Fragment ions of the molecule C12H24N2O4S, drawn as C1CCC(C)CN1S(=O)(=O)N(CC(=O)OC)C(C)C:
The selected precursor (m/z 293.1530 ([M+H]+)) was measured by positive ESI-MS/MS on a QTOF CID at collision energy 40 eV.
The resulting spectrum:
strong (>30%): 98.097 [C6H12N+]
medium (5-30%): 69.070 [C5H9+] 70.065 [C4H8N+] 93.996 [CH4NO2S+] 124.007 [C2H6NO3S+] 162.059 [C6H12NO2S+] 191.085 [C7H15N2O2S+]
weak (<5%): 81.070 [C6H9+] 84.081 [C5H10N+] 94.980 96.081 [C6H10N+] 100.112 [C6H14N+]
